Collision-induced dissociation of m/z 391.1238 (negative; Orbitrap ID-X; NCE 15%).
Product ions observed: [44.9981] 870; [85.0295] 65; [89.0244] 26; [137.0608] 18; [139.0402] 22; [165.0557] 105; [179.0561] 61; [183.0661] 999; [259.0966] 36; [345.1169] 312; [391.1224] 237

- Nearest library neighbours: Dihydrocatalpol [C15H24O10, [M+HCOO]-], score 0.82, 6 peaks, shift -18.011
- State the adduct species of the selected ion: [M+HCOO]-
- Monoisotopic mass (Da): 346.1264
- Empirical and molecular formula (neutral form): C15H22O9
- Biosynthetic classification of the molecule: Terpenoids; Monoterpenoids; Iridoids monoterpenoids
- What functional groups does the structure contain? alcohol; glycoside
- Resolved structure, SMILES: C1(O)C(O)C(CO)OC(OC2OC=CC3C(O)C=C(CO)C23)C1O
- What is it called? Aucubin
- Known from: Veronica persica, Plantago lanceolata, Eucommia ulmoides, among others
